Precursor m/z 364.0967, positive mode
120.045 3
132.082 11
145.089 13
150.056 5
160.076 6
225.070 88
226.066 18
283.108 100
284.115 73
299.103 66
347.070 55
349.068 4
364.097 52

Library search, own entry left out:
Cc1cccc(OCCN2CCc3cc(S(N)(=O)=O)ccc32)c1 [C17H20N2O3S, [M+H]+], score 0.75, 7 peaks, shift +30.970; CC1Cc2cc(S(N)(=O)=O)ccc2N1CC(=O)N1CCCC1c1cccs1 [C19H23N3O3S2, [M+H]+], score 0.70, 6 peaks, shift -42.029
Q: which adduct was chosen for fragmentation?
[M+H]+
Possible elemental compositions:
C10H16F3N3O8 (+1.3 ppm), C16H17N3O5S (+1.5 ppm), C12H18F5N3S2 (+8.8 ppm), C11H21ClF2N3O4P (-8.8 ppm); 112 CHNOPSFCl formulas within 10 ppm
Predicted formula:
C16H17N3O5S
Precursor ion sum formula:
C16H18N3O5S+
Q: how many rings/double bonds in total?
10
Anyone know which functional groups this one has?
aniline nitrogen; nitro; sulfonamide; benzene ring
Output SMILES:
NS(=O)(=O)c1ccc2c(c1)CCN2CCOc1ccccc1[N+](=O)[O-]
MS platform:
Bruker timsTOF Pro 2
Which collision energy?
20 eV
Collision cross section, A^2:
185.3
